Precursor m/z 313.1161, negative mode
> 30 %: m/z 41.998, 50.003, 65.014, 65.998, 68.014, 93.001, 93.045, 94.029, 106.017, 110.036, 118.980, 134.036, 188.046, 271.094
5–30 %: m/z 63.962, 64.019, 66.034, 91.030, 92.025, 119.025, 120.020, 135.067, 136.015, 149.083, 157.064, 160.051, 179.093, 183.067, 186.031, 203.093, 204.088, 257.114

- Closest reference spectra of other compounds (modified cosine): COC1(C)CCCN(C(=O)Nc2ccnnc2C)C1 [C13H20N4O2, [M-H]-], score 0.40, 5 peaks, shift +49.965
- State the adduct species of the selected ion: [M-H]-
- Molecular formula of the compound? C13H14N8O2
- Main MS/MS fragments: 65.998 C3NO-; 65.014 C3HN2-; 41.998 CNO-
- Which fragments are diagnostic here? 41.998 = cyanate
- Predicted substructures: morpholine, pyrazole, pyrimidine
- Chemical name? Molidustat
- 2D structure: O=c1c(-n2ccnn2)c[nH]n1-c1cc(N2CCOCC2)ncn1
- Instrument: Orbitrap ID-X
- Energy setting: 60% (normalized)
